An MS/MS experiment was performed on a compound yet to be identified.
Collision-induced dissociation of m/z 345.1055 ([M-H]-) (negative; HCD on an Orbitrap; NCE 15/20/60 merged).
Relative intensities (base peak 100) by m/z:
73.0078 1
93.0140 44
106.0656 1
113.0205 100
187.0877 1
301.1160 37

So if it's [M-H]-, the molecule itself is 345.1055 + 1.0073 = 346.1128 Da.
46 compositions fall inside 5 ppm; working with C18H16F2N2O3 (-0.4 ppm; RDBE 11).
Product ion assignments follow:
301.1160 C17H15F2N2O-, loss of carbon dioxide (CO2)
113.0205 C6H3F2-, loss of C12H12N2O3
93.0140 C6H2F-, loss of C12H13FN2O3
Fragment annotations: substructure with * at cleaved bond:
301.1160 *C(CNC(=O)c1c(F)cccc1F)CN(*)c1ccc(C)cc1
113.0205 *c1c(F)cccc1F
Result: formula C18H16F2N2O3, SMILES N1(c2ccc(C)cc2)CC(CNC(=O)c2c(F)cccc2F)OC1=O
